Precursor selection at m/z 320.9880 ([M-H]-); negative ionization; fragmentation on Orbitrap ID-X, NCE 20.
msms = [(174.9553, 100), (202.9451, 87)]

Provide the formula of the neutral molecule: C13H11BrN2O3. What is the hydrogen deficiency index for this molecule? 9. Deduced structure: O=C(Cc1ccccc1)NNC(=O)c1ccc(Br)o1.
